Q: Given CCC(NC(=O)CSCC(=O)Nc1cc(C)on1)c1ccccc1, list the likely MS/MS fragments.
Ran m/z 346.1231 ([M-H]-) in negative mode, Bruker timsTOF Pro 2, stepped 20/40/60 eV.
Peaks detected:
72.9760, 72 C2HOS-
96.0331, 89 C4H4N2O-
97.0414, 999 C4H5N2O-
139.0510, 99 C6H7N2O2-
160.0766, 67 C10H10NO-
169.0081, 37 C6H5N2O2S-
206.0643, 550 C11H12NOS-
208.0808, 87 C11H14NOS-
214.0868, 49
248.0760, 128 C13H14NO2S-
312.1365, 152
346.1239, 114 C17H20N3O3S-
